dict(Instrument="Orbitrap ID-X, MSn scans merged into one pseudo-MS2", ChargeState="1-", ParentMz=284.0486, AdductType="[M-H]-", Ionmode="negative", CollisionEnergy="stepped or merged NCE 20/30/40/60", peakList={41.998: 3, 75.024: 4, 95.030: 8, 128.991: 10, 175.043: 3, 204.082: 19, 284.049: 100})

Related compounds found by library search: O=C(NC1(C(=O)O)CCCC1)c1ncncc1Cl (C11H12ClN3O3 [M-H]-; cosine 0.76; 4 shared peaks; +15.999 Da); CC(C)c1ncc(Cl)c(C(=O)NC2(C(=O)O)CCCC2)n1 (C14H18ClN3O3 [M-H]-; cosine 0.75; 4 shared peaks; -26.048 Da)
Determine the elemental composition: C13H13ClFNO3
What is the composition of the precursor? C13H12ClFNO3-
Note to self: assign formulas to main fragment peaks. 204.082 C12H11FNO-; 128.991 C6H3ClF-; 95.030 C6H4F-; 75.024 C6H3-; 41.998 CNO-
In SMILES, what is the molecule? O=C(NC1(C(=O)O)CCCC1)c1cccc(F)c1Cl
